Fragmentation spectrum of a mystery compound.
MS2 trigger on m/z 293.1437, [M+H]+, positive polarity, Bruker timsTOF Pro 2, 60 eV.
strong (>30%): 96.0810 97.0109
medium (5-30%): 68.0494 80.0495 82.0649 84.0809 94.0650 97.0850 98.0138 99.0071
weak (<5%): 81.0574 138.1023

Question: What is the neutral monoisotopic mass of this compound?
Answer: 292.1358
Question: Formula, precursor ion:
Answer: C14H21N4OS+
Question: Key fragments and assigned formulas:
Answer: 97.0109 C5H5S+; 96.0810 C6H10N+; 84.0809 C5H10N+
Question: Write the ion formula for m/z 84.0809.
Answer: C5H10N+
Question: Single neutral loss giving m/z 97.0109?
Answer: C9H16N4O
Question: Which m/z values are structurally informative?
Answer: 84.0809 = tetrahydropyridinium (piperidine type)
Question: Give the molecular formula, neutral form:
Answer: C14H20N4OS
Question: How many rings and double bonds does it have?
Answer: 7
Question: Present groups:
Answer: secondary amine, tertiary amine, piperidine, thiophene
Question: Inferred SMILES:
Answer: Cc1nc(CN2CCCC(NCc3cccs3)C2)no1
Question: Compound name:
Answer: 1-[(5-methyl-1,2,4-oxadiazol-3-yl)methyl]-N-[(thiophen-2-yl)methyl]piperidin-3-amine
